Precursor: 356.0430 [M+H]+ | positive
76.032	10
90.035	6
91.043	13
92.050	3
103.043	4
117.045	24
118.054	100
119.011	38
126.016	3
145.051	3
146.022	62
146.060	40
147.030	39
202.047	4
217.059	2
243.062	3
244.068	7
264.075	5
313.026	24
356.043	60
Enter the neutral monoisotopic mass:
355.0351
Possible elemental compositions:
C13H8F3N5O2S (+1.8 ppm), C8H9ClF3N9S (+4.2 ppm), C17H11Cl2N5 (-9.7 ppm); 132 CHNOPSFCl formulas within 10 ppm
From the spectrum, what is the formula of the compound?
C13H8F3N5O2S
Identify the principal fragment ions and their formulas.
146.022 C6H3F3N+, 145.051 C7H5N4+
Structure, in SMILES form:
O=S(=O)(Nc1ccc(F)c(F)c1F)c1cccc(-n2cnnn2)c1
Name:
3-(1H-1,2,3,4-tetrazol-1-yl)-N-(2,3,4-trifluorophenyl)benzene-1-sulfonamide
Which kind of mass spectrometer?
Bruker timsTOF Pro 2
Collision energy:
stepped 20/40/60 eV
CCS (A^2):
177.6
